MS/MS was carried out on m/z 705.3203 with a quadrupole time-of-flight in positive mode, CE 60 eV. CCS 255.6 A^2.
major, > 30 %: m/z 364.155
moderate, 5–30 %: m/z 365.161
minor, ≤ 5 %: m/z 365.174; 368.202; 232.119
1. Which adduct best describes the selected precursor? [2M+Na]+
2. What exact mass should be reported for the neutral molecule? 341.1652
3. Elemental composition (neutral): C18H20FN5O
4. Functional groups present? amide, tertiary amine, nitrile, benzene ring, pyrazole, aryl fluoride
5. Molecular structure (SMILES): Cn1ncc(C(=O)N2CCCN(Cc3ccc(F)cc3)CC2)c1C#N
6. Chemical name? 4-{4-[(4-fluorophenyl)methyl]-1,4-diazepane-1-carbonyl}-1-methyl-1H-pyrazole-5-carbonitrile
